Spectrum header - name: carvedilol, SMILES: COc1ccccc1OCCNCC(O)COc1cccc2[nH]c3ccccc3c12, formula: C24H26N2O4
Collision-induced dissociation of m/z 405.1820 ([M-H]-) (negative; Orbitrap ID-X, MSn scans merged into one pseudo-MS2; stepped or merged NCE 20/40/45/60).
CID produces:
Large [>30%] | 181.0528
Medium [5-30%] | 153.0580 405.1803
Small [<5%] | 182.0606 196.0761
